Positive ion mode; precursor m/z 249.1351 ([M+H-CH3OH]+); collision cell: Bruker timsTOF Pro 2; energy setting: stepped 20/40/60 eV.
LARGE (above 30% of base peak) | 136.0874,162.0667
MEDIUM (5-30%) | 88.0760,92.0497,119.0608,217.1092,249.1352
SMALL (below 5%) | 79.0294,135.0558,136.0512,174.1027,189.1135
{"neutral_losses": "CH4O (methanol) to 217.1092", "formula": "C13H20N4O3", "smiles": "COC(OC)C(C)NC(=O)Nc1ccc(C2CC2)nn1"}
